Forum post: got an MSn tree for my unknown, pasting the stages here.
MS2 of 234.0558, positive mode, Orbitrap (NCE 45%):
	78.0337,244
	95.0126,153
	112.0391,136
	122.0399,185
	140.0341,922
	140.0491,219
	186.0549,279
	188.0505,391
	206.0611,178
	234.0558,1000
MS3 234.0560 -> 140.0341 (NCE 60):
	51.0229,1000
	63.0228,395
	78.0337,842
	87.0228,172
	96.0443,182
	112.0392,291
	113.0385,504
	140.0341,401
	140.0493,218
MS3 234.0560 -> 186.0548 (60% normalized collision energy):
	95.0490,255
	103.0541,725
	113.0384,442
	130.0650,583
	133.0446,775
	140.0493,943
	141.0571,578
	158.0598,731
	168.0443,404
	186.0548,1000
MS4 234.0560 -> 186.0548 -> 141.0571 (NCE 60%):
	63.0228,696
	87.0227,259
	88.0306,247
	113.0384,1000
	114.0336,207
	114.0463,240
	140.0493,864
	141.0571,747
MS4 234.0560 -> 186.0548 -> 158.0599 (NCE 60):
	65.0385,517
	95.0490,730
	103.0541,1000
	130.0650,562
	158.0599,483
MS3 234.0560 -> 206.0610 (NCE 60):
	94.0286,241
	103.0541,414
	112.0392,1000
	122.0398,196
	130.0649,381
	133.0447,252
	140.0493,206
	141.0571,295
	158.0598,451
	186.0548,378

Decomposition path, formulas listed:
C12H9FNO3+ -(C6H3F)-> C6H6NO3+
C12H9FNO3+ -(CHFO)-> C11H8NO2+ -(CHO2)-> C10H7N+
C12H9FNO3+ -(CHFO)-> C11H8NO2+ -(CO)-> C10H8NO+
C12H9FNO3+ -(CO)-> C11H9FNO2+
Q: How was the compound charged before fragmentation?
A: [M+H]+
Q: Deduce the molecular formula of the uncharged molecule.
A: C12H8FNO3
Q: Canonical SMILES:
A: O=C(O)c1ccc(=O)n(-c2ccccc2F)c1
